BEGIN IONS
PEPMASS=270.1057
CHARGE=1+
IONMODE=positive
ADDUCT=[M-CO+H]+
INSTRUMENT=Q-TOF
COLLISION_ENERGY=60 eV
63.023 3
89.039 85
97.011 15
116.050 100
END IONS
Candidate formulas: C8H16F5N3OS (-0.3 ppm), C16H15N3OS (-0.8 ppm), C13H13F2N3O3 (+2.8 ppm), C8H16FN5O4S (+8.9 ppm); 35 CHNOPSFCl formulas within 10 ppm
Empirical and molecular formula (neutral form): C16H15N3OS
Annotate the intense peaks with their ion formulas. 116.050 C8H6N+; 97.011 C5H5S+; 89.039 C7H5+
Connectivity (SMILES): c1cc(C#N)cc(CN2CCNC(=O)C2c2cccs2)c1
